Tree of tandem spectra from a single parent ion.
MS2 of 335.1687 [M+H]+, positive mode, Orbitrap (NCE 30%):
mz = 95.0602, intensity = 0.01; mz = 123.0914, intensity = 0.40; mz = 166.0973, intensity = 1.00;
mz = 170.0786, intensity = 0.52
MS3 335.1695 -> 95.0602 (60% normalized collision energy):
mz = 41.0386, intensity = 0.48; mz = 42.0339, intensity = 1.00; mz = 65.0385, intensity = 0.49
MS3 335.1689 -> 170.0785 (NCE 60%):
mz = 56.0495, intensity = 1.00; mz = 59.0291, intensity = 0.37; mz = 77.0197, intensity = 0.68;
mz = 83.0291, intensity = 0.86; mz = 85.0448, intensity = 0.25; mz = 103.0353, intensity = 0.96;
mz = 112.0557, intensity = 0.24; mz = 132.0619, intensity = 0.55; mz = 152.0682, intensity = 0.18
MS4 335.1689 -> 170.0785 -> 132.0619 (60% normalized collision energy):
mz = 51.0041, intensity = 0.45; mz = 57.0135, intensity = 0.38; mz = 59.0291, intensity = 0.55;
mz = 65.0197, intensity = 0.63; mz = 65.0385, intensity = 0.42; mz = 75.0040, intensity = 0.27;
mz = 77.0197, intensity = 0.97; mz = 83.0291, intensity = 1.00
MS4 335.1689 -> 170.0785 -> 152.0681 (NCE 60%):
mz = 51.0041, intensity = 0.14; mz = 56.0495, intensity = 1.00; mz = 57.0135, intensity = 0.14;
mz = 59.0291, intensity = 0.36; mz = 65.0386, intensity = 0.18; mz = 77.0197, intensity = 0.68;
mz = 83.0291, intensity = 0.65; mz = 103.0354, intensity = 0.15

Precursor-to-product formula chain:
C14H22F3N4O2+ -(C9H15F3N2O2)-> C5H7N2+
C14H22F3N4O2+ -(C8H11N3O)-> C6H11F3NO+ -(FH3O)-> C6H8F2N+
C14H22F3N4O2+ -(C8H11N3O)-> C6H11F3NO+ -(H2O)-> C6H9F3N+
1. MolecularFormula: C14H21F3N4O2
2. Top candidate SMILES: Cc1cc(CC(C)NC(=O)N2CCC(O)(C(F)(F)F)CC2)n[nH]1
